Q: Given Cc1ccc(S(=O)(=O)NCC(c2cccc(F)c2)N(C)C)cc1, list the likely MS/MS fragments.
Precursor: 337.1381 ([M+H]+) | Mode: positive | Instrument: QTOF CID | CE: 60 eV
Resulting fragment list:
30-100%	91.0544 [C7H7+]
5-30%	109.0450 [C7H6F+] / 65.0386 / 136.0561 [C8H7FN+]
0-5%	137.0636
Ion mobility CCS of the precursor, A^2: 178.1
